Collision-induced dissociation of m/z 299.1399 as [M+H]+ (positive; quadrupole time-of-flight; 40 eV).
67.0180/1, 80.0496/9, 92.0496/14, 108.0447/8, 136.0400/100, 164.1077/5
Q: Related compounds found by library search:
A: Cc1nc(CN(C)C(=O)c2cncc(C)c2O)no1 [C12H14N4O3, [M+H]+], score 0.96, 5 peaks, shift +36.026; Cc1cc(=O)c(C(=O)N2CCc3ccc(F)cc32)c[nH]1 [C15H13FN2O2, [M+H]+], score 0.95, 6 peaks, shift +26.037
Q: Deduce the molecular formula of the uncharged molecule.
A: C17H18N2O3
Q: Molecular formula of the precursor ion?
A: C17H19N2O3+
Q: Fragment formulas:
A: 164.1077 C10H14NO+, 136.0400 C7H6NO2+, 108.0447 C6H6NO+, 92.0496 C6H6N+, 80.0496 C5H6N+
Q: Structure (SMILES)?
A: c1(C)cc(=O)c(C(=O)N2CC(C)Oc3ccc(C)cc32)c[nH]1
Q: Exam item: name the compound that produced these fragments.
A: 5-(2,6-dimethyl-3,4-dihydro-2H-1,4-benzoxazine-4-carbonyl)-2-methyl-1,4-dihydropyridin-4-one
